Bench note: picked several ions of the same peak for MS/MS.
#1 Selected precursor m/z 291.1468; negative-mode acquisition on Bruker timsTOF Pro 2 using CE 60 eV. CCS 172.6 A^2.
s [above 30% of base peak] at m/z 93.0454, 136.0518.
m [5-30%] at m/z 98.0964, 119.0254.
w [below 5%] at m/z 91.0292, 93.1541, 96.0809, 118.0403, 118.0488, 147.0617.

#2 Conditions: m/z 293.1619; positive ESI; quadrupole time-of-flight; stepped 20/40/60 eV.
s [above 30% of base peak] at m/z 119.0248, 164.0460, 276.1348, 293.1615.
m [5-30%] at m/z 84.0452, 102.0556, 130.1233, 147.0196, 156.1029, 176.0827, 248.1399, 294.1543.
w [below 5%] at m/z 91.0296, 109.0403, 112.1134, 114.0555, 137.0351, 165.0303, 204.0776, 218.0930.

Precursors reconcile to 292.1541 from 291.1468 as [M-H]-; 292.1546 from 293.1619 as [M+H]+.
1. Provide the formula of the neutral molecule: C14H20N4O3
2. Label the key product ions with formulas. from the [M-H]- precursor, 136.0518 C6H6N3O-; 119.0254 C6H3N2O-; 98.0964 C6H12N-; 93.0454 C5H5N2-; 91.0292 C5H3N2-
3. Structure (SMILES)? CC1CN(C(=O)Nc2ccc(C(N)=O)nc2)C(C)CCO1
